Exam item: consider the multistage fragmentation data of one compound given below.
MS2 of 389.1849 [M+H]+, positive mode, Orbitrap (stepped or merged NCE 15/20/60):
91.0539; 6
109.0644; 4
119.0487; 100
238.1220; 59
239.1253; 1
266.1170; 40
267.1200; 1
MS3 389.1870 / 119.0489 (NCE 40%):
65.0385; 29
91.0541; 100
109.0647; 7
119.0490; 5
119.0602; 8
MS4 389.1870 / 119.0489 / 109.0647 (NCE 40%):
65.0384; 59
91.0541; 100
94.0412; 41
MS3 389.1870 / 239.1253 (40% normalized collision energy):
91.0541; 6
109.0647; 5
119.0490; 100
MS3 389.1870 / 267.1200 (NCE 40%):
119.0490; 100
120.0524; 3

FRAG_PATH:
C24H25N2O3+, minus C16H18N2O2 gives C8H7O+
FORMULA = C24H24N2O3
SMILES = COc1ccc(NC(=O)C(Cc2ccccc2)NC(=O)c2ccc(C)cc2)cc1
